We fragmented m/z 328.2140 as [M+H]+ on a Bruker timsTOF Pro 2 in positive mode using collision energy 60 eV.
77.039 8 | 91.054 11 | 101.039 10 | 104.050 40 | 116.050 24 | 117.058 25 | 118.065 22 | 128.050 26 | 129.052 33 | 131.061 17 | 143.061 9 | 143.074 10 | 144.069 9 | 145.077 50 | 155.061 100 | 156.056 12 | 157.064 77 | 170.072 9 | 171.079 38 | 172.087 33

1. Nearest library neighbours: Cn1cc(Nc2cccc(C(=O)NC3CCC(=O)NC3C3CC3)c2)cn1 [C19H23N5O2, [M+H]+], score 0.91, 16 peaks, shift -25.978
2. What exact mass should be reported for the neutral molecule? 327.2059
3. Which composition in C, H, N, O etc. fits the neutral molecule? C18H25N5O
4. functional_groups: amide, tertiary amine, aniline nitrogen, benzene ring, pyrrolidine, pyrazole
5. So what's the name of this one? N-(3-{3-[ethyl(methyl)amino]pyrrolidine-1-carbonyl}phenyl)-1-methyl-1H-pyrazol-4-amine
6. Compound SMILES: CCN(C)C1CCN(C(=O)c2cccc(Nc3cnn(C)c3)c2)C1
